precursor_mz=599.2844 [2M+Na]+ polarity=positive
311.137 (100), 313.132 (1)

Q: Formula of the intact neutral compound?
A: C16H20N2O3
Q: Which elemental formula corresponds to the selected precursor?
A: C32H40N4NaO6+
Q: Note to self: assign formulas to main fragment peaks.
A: 311.137 C16H20N2NaO3+
Q: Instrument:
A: Bruker timsTOF Pro 2
Q: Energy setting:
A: 20/40/60 eV combined
Q: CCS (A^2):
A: 242.2
